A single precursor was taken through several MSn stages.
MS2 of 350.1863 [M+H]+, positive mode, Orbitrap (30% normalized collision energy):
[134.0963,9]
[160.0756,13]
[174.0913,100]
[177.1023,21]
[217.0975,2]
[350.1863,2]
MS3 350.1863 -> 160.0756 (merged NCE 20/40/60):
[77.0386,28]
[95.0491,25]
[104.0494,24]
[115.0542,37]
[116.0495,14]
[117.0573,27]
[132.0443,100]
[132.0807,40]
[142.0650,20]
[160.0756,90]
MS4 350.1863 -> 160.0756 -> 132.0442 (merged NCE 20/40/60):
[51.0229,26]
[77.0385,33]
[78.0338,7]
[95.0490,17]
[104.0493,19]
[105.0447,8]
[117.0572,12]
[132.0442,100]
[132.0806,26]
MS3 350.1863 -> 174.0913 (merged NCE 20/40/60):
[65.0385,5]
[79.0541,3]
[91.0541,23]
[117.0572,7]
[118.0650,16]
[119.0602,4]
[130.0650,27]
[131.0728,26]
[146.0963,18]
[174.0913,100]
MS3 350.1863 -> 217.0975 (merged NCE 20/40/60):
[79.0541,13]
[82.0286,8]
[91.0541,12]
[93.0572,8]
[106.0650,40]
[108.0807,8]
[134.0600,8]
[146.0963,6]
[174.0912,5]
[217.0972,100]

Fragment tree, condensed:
C21H24N3O2+ -(C11H14N2O)-> C10H10NO+ -(C2H4)-> C8H6NO+
C21H24N3O2+ -(C10H12N2O)-> C11H12NO+
C21H24N3O2+ -(C9H11N)-> C12H13N2O2+
FORMULA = C21H23N3O2
SMILES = Cc1ccc(N2CC(NC(=O)N3CCCc4ccccc43)CC2=O)cc1
